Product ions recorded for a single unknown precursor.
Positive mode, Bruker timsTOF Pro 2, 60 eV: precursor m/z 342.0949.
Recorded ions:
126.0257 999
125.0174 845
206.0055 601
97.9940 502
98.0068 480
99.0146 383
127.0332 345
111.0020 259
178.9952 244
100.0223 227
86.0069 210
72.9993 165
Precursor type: [M+H]+. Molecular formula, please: C14H19N3O3S2. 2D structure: CC(C)c1ccccc1OCCNc1ncc(S(N)(=O)=O)s1.
